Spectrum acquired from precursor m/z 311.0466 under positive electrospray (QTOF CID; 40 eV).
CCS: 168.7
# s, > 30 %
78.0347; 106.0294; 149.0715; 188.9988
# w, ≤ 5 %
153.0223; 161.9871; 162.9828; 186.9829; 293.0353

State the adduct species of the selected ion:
[M+H]+
Top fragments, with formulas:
188.9988 C7H7Cl2N2+, 149.0715 C8H9N2O+, 106.0294 C6H4NO+
Composition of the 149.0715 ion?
C8H9N2O+
Anyone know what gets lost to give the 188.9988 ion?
C6H6N2O
Chemical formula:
C13H12Cl2N4O
How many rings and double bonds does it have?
9
What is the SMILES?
O=C(NCCNc1ncc(Cl)cc1Cl)c1cccnc1
Library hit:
N-{2-[(3,5-dichloropyridin-2-yl)amino]ethyl}pyridine-3-carboxamide
